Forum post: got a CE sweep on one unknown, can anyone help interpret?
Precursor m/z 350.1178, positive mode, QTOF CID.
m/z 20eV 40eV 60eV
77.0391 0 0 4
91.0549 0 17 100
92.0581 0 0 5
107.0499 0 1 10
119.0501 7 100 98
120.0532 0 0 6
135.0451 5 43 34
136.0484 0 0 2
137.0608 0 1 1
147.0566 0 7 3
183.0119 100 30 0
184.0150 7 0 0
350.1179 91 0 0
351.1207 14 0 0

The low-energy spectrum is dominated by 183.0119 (C8H7O3S+), the high-energy spectrum by 91.0549 (C7H7+).
Identify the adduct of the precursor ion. [M+H]+. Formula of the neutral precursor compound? C16H19N3O4S. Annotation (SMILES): O=S(=O)(Nc1nnc(CC2CCCC2)o1)c1ccc2c(c1)CCO2.
